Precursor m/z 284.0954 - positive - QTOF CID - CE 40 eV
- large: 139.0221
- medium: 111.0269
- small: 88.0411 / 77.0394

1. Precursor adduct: [M+H]+
2. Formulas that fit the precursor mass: C13H17NO4S (+1.0 ppm), C15H19Cl2N (-4.7 ppm), C10H15F2NO6 (+4.9 ppm); 27 CHNOPSFCl formulas within 10 ppm
3. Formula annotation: C13H17NO4S
4. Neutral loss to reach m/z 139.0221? C6H11NO3
5. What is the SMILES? Cc1cc(C(=O)N2CCOC(CC(=O)O)C2)c(C)s1
6. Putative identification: 2-[4-(2,5-dimethylthiophene-3-carbonyl)morpholin-2-yl]acetic acid
